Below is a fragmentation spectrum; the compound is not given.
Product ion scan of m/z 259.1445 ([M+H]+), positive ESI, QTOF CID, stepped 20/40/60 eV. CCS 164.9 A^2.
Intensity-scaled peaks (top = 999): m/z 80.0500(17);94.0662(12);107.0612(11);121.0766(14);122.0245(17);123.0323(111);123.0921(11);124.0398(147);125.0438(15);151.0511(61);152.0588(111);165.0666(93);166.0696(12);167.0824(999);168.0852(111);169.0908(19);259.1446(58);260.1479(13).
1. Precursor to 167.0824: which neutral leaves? C7H8
2. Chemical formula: C15H18N2O2
3. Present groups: ester; aniline nitrogen; pyridine; alkyne
4. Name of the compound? 1-cyclopropylbut-3-yn-1-yl 2-(dimethylamino)pyridine-4-carboxylate
5. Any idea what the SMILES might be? C#CCC(OC(=O)c1ccnc(N(C)C)c1)C1CC1
